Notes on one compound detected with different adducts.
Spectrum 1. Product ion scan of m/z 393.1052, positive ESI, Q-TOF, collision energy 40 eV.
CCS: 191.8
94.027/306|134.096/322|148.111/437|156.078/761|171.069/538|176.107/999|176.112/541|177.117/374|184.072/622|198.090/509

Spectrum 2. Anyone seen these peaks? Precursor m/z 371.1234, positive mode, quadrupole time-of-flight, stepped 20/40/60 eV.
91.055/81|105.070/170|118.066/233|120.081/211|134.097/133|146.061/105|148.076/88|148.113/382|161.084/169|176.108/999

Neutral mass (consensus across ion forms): 370.1160 from 393.1052 as [M+Na]+, 370.1161 from 371.1234 as [M+H]+
1. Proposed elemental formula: C20H19FN2O2S
2. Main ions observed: from the [M+H]+ precursor, 118.066 C8H8N+; 105.070 C8H9+; 91.055 C7H7+
3. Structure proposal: c1(F)ccccc1-c1csc(=O)n1CC(=O)N(CC)c1ccccc1C
